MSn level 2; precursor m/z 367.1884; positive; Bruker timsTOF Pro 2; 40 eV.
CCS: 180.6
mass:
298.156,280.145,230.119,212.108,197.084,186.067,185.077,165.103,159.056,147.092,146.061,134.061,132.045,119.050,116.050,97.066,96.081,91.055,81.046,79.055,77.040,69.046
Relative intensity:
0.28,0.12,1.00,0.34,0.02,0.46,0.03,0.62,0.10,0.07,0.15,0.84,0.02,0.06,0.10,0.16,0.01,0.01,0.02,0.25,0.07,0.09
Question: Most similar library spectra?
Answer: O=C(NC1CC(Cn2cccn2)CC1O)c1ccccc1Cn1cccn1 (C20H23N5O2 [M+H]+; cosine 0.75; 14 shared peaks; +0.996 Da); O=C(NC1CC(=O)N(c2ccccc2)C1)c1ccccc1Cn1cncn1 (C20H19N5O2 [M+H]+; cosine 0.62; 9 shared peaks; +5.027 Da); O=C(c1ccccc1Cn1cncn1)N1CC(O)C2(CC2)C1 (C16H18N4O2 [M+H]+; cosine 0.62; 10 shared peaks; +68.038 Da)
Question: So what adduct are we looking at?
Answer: [M+H]+
Question: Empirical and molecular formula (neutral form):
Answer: C19H22N6O2
Question: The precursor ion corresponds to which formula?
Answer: C19H23N6O2+
Question: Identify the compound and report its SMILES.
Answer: C1C(Cn2cccn2)CC(NC(=O)c2ccccc2Cn2cncn2)C1O
Question: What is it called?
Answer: rac-N-[(1R,2R)-2-hydroxy-4-[(1H-pyrazol-1-yl)methyl]cyclopentyl]-2-[(1H-1,2,4-triazol-1-yl)methyl]benzamide
